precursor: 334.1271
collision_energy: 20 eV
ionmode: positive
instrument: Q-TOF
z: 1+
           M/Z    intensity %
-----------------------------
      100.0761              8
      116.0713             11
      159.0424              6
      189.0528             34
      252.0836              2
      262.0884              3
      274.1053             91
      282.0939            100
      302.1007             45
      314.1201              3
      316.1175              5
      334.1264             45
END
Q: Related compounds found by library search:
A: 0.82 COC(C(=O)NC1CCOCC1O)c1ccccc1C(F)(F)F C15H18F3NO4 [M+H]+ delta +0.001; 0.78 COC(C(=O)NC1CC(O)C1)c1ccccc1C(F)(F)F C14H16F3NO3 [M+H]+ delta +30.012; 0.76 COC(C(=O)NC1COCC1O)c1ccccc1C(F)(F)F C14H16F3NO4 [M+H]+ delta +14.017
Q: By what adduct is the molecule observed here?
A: [M+H]+
Q: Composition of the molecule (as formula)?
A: C15H18F3NO4
Q: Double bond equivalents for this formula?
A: 6
Q: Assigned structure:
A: COC(C(=O)N1CC(O)CC1CO)c1ccccc1C(F)(F)F
